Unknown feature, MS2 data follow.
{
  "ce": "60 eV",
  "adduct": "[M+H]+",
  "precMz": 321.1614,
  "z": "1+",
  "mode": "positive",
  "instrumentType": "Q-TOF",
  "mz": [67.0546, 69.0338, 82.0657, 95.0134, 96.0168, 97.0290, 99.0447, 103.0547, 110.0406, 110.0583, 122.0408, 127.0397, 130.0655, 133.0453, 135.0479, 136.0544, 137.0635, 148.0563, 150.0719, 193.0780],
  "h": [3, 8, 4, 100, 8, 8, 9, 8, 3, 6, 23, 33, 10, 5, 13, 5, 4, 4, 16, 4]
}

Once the [M+H]+ adduct is accounted for, M = 321.1614 - 1.0073 = 320.1541 Da.
Of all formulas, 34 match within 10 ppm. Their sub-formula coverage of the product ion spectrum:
C17H21FN2O3 +1.6 ppm, 87%
C17H24N2O2S -5.4 ppm, 70%
C10H18F2N8O2 +6.4 ppm, 73%
C12H24N4O4S +7.2 ppm, 81%
For C17H21FN2O3, m/z 133.0453 corresponds to C9H6F+; C12H24N4O4S offers no such fragment.
Top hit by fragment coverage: C17H21FN2O3 [+1.6 ppm, RDBE 8]
What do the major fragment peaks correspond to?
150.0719 C9H9FN+, loss of C8H13NO3
135.0479 C8H6FN+, loss of C9H16NO3
130.0655 C9H8N+, loss of C8H14FNO3
127.0397 C6H7O3+, loss of C11H15FN2
122.0408 C7H5FN+, loss of C10H17NO3
Observed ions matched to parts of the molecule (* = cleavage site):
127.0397 *C(=O)C1(C(=O)OC)CC1
122.0408 *C(*)Nc1ccccc1F
Annotation: COC(=O)C1(C(=O)N2CCC(Nc3ccccc3F)CC2)CC1, C17H21FN2O3
